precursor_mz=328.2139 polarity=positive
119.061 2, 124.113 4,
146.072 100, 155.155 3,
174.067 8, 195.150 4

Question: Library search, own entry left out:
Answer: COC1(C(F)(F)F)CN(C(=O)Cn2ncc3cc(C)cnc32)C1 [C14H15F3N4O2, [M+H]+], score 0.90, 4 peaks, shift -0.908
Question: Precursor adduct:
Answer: [M+H]+
Question: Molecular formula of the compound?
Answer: C18H25N5O
Question: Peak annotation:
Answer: 195.150 C11H19N2O+, 174.067 C9H8N3O+, 155.155 C9H19N2+, 146.072 C8H8N3+, 124.113 C8H14N+
Question: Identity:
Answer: 6-[methyl(2-{1'-methyl-[2,2'-bipyrrolidin]-1-yl}-2-oxoethyl)amino]pyridine-3-carbonitrile
Question: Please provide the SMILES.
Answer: CN(CC(=O)N1CCCC1C1CCCN1C)c1ccc(C#N)cn1
Question: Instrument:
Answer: Bruker timsTOF Pro 2
Question: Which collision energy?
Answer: 40 eV
Question: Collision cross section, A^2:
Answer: 178.1
